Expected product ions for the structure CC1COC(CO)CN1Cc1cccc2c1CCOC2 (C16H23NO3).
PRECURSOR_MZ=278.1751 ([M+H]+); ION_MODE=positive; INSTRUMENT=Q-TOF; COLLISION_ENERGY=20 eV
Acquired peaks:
strong (>30%): 147.0813 [C10H11O+] 278.1759 [C16H24NO3+]
medium (5-30%): 117.0708 [C9H9+] 130.0869 [C6H12NO2+]
CCS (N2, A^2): 165.3
